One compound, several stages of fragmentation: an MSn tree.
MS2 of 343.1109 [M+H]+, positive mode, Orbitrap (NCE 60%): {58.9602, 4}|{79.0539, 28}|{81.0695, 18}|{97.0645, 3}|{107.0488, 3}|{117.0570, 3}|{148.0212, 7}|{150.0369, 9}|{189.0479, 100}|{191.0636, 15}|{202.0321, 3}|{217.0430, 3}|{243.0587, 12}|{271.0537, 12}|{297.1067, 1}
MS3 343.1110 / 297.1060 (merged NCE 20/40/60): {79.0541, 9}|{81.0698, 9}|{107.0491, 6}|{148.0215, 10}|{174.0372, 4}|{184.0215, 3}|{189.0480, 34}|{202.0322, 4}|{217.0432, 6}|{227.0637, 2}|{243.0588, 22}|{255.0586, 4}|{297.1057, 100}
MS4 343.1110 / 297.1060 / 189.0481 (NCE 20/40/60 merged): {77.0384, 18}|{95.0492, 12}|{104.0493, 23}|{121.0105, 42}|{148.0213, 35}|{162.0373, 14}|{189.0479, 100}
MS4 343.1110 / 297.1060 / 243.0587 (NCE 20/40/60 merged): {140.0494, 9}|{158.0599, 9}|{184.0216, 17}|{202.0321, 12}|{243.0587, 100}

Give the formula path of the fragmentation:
C18H19N2O3S+, minus CH2O2 gives C17H17N2OS+, minus C7H8O gives C10H9N2S+
C18H19N2O3S+, minus CH2O2 gives C17H17N2OS+, minus C4H6 gives C13H11N2OS+
1. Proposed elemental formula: C18H18N2O3S
2. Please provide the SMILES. Cc1nc(-c2ccc(NC(=O)C3CC=CCC3C(=O)O)cc2)cs1
